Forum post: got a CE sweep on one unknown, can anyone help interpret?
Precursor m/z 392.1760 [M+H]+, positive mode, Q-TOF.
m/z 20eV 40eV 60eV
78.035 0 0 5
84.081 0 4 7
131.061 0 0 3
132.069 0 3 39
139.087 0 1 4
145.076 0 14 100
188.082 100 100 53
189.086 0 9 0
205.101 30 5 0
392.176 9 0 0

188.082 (C10H10N3O+) dominates at low energy and 145.076 (C9H9N2+) at high energy.
fragments	188.082 C10H10N3O+; 145.076 C9H9N2+; 132.069 C8H8N2+
formula	C18H25N5O3S
smiles	O=C(NCCc1cn2ccccc2n1)N1CCCC(N2CCCS2(=O)=O)C1
